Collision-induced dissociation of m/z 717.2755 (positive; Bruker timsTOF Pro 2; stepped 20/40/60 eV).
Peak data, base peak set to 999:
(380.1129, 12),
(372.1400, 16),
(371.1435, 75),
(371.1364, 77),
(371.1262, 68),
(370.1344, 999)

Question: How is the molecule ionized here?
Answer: [2M+Na]+
Question: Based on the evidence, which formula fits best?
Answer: C18H19F2N3O2
